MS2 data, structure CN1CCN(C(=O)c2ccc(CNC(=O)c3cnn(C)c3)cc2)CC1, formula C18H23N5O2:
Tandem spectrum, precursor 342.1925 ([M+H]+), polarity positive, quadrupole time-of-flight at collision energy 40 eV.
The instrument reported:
**MAJOR** 109.040 [C5H5N2O+] 242.093 [C13H12N3O2+]
**MODERATE** 96.081
**MINOR** 83.060 [C4H7N2+] 89.038 [C7H5+] 132.045 [C8H6NO+]
